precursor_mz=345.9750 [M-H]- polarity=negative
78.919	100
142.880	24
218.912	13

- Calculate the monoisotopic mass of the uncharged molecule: 346.9827
- Neutral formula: C12H14BrNO4S
- Key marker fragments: 78.919 = bromide
- Elucidated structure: CC1CCN(S(=O)(=O)c2ccccc2Br)C1C(=O)O
- Instrument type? Bruker timsTOF Pro 2
- Collision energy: 40 eV
- Collision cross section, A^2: 165.0
